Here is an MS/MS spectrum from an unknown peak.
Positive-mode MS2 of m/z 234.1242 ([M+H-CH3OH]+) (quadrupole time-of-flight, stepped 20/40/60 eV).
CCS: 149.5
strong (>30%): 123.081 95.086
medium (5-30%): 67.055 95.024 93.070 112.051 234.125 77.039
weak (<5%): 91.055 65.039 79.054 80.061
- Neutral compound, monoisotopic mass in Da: 265.1426
- Precursor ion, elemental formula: C12H16N3O2+
- Fragment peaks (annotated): 123.081 C8H11O+; 112.051 C4H6N3O+; 95.086 C7H11+; 95.024 C4H3N2O+; 93.070 C7H9+; 91.055 C7H7+; 77.039 C6H5+; 67.055 C5H7+
- What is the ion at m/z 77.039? C6H5+
- What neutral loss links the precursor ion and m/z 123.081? C4H5N3O
- Candidate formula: C13H19N3O3
- How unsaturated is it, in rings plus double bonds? 6
- Groups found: ester; amide; methoxy; pyrazole
- Structure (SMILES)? COC(=O)C1CCCCCC1NC(=O)c1cc[nH]n1
